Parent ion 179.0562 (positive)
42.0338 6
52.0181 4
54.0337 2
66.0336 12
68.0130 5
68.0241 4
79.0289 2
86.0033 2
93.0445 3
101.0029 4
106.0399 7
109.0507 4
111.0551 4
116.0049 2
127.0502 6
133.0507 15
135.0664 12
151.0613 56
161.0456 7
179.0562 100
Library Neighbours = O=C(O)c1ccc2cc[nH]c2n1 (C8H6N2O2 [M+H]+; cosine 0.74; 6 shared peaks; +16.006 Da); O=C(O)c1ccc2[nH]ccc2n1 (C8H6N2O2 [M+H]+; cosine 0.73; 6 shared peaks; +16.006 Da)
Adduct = [M+H]+
Candidate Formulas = C7H6N4O2 (-0.9 ppm), C7H14OS2 (+1.8 ppm)
Formula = C7H6N4O2
Fragments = 161.0456 C7H5N4O+; 151.0613 C6H7N4O+; 135.0664 C6H7N4+; 133.0507 C6H5N4+
Rdbe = 7
Smiles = Cc1nc2ncnn2cc1C(=O)O
Instrument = Orbitrap ID-X, MSn scans merged into one pseudo-MS2
Collision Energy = NCE 20/40/45/60 merged
